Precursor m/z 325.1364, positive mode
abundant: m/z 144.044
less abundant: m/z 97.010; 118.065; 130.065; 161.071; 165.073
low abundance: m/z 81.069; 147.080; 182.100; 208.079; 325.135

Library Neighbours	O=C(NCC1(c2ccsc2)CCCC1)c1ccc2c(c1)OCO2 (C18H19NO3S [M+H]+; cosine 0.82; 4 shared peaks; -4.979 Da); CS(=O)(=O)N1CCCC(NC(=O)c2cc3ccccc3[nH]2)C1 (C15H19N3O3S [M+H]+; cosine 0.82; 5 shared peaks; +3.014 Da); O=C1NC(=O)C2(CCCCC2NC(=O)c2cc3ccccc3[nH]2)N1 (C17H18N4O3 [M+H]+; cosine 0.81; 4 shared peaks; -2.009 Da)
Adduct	[M+H]+
Formula	C19H20N2OS
Fragments	165.073 C10H13S+, 161.071 C9H9N2O+, 144.044 C9H6NO+, 118.065 C8H8N+, 97.010 C5H5S+
Smiles	O=C(NCC1(c2ccsc2)CCCC1)c1cc2ccccc2[nH]1
Instrument	Orbitrap ID-X
Collision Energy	30% (normalized)
